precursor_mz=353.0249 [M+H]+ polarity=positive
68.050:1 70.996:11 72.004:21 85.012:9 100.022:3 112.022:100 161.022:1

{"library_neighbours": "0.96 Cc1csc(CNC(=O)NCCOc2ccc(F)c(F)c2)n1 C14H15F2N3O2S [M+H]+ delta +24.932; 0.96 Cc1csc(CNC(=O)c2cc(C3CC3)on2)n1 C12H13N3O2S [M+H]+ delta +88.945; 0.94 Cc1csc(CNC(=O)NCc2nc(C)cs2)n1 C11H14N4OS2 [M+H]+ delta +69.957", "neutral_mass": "352.0163", "formula": "C12H11F3N2O3S2", "smiles": "Cc1csc(CNS(=O)(=O)c2cc(C(F)(F)F)ccc2O)n1", "instrument": "Bruker timsTOF Pro 2", "collision_energy": "60 eV", "ccs": "174.3"}
